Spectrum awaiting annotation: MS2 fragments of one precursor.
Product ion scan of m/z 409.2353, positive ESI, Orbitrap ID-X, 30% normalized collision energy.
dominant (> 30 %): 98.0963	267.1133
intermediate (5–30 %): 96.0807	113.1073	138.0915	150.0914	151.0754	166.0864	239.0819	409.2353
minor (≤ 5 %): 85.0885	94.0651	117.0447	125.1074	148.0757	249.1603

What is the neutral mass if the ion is [M+H]+? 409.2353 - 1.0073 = 408.2280 Da.
Candidates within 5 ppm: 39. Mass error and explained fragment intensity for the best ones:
C16H34Cl2N8 -0.8 ppm, 89%
C14H30ClFN10O +0.9 ppm, 98%
C13H30FN10O2P +1.3 ppm, 99%
C22H28N6O2 +1.6 ppm, 100%
In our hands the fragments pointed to C22H28N6O2: +1.6 ppm, RDBE 12.
Here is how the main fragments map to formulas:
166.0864 C9H12NO2+, loss of C13H17N5
151.0754 C9H11O2+, loss of C13H18N6
150.0914 C9H12NO+, loss of C13H17N5O
138.0915 C8H12NO+, loss of C14H17N5O
113.1073 C6H13N2+, loss of C16H16N4O2
98.0963 C6H12N+, loss of C16H17N5O2
96.0807 C6H10N+, loss of C16H19N5O2
Suggested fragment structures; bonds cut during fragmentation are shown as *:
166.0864 *NCc1ccc(O*)c(OCC)c1
151.0754 *Cc1ccc(O*)c(OCC)c1
150.0914 *NCc1ccc(*)c(OCC)c1
113.1073 *NCC1CCNCC1
The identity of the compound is CCOc1cc(CNCC2CCNCC2)ccc1Oc1nnnn1-c1ccccc1, formula C22H28N6O2.
